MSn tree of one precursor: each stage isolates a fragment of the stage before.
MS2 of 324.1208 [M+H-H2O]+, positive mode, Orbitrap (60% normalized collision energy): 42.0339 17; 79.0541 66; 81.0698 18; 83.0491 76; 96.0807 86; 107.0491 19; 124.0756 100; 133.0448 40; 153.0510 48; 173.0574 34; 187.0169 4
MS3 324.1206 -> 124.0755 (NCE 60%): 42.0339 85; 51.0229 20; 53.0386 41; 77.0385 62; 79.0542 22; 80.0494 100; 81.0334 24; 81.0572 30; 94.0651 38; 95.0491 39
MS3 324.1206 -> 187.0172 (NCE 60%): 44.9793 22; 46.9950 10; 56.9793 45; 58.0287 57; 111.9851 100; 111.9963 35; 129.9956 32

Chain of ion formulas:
C17H17F3NO2+ -(C10H7F3O)-> C7H10NO+
formula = C17H18F3NO3
smiles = CC(O)(CNC(=O)CCc1ccc(C(F)(F)F)cc1)c1ccco1
